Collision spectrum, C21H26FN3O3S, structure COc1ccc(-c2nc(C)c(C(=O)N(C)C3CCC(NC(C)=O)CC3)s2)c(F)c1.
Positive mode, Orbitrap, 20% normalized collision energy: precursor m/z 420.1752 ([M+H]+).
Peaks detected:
420.1754 999
140.1069 937
281.0760 282
250.0335 259
60.0443 138
361.1380 103
98.0963 30
81.0698 30
112.1120 29
224.0544 29
